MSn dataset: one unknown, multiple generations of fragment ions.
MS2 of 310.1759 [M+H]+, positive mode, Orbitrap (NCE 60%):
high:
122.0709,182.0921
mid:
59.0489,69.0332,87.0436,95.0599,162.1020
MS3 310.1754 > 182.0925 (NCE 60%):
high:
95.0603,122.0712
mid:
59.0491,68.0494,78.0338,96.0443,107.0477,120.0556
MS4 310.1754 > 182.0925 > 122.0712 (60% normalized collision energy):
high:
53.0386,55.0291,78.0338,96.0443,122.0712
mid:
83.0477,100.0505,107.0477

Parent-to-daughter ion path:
C15H24N3O4+ -(C7H12O2)-> C8H12N3O2+ -(C2H4O2)-> C6H8N3+
Anyone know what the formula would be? C15H23N3O4. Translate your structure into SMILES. COC(=O)C1CCn2c(nnc2C2(OC(C)C)CCOC2)C1. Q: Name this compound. methyl 3-[3-(propan-2-yloxy)oxolan-3-yl]-5H,6H,7H,8H-[1,2,4]triazolo[4,3-a]pyridine-7-carboxylate.
